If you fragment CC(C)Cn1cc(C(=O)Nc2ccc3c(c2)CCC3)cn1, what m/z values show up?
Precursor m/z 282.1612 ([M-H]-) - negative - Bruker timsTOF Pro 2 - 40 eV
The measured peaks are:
- high (over 30%): 123.092 [C7H11N2-], 132.082 [C9H10N-]
- mid (5 to 30%): 80.038 [C4H4N2-], 130.066 [C9H8N-], 156.082
Collision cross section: 182.6
